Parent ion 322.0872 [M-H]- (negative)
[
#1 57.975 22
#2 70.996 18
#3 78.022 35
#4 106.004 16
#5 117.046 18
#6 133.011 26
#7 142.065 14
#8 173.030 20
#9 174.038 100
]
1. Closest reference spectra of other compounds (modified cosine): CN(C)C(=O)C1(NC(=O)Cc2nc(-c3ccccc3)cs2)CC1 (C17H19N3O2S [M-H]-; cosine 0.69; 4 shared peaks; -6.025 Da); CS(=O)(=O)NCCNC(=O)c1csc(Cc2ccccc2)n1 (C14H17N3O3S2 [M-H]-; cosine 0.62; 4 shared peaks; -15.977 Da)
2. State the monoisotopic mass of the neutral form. 323.0953
3. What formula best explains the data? C15H13N7S
4. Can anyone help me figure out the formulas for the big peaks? 174.038 C10H8NS-, 173.030 C10H7NS-
5. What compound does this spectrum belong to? N-[2-(4-phenyl-1,3-thiazol-2-yl)ethyl]tetraazolo[1,5-b]pyridazin-6-amine
6. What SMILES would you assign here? c1ccc(-c2csc(CCNc3ccc4nnnn4n3)n2)cc1
7. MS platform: Orbitrap ID-X
8. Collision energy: NCE 60
